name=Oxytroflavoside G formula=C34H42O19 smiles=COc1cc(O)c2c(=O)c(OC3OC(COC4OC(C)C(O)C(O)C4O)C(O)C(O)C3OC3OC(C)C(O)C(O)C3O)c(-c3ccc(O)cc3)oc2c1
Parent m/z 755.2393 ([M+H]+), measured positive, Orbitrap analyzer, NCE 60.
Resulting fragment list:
HIGH (above 30% of base peak)	301.0711
MID (5-30%)	85.0280 71.0488 286.0476
LOW (below 5%)	258.0524 167.0340 121.0282 83.0487
